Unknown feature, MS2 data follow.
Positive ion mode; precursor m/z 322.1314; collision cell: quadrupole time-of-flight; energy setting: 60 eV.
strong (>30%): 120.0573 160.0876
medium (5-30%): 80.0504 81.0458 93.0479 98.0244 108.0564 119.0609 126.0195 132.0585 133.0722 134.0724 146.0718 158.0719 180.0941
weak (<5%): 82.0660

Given [M+H]+, one obtains M = 322.1314 - 1.0073 = 321.1241 Da.
Accurate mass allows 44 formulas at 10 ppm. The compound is C14H16FN5O3 (+1.3 ppm, 9 rings plus double bonds).
Peak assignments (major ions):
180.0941 C9H11FN3+, loss of C5H6N2O3
146.0718 C8H8N3+, loss of C6H9FN2O3
126.0195 C5H4NO3+, loss of C9H13FN4
119.0609 C7H7N2+, loss of C7H10FN3O3
82.0660 C5H8N+, loss of C9H9FN4O3
The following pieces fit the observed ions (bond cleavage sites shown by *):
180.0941 *CC1CC(F)CN1c1cccnn1
146.0718 *C1CC(*)N(c2cccnn2)C1
126.0195 *C(=O)c1cc(OC)no1
Formula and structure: C14H16FN5O3; COc1cc(C(=O)NCC2CC(F)CN2c2cccnn2)on1
